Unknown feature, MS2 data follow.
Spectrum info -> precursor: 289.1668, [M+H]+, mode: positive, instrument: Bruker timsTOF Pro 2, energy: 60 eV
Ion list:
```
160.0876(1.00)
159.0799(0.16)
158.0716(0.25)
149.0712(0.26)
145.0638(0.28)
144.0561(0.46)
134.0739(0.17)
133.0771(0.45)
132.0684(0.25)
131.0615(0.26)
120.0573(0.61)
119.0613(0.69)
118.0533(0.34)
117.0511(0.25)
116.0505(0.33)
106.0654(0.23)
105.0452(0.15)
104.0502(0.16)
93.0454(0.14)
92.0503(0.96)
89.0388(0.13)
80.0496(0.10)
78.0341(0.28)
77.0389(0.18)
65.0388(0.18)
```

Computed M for [M+H]+: 289.1668 - 1.0073 = 288.1595
Candidates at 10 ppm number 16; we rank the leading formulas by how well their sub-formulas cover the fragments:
C15H20N4O2 +3.1 ppm, 97%
C8H17FN10O +8.5 ppm, 84%
C10H18F2N8 -9.5 ppm, 70%
C8H20N10S +0.7 ppm, 64%
C15H20N4O2 (+3.1 ppm, RDBE 8) gives the best fit to the product ions.
The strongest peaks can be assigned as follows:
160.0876 C9H10N3+, loss of C6H11NO2
158.0716 C9H8N3+, loss of C6H13NO2
144.0561 C8H6N3+, loss of C7H15NO2
131.0615 C8H7N2+, loss of C7H14N2O2
92.0503 C6H6N+, loss of C9H15N3O2
80.0496 C5H6N+, loss of C10H15N3O2
78.0341 C5H4N+, loss of C10H17N3O2
65.0388 C5H5+, loss of C10H16N4O2
Which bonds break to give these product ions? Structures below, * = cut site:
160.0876 *c1cc2c(C)nn(C)c2nc1C
158.0716 *c1cc2c(C)nn(C)c2nc1C
Structure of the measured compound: 2-methyl-4-{1,3,6-trimethyl-1H-pyrazolo[3,4-b]pyridine-5-carbonyl}morpholine, C15H20N4O2, O=C(c1cc2c(C)nn(C)c2nc1C)N1CCOC(C)C1.
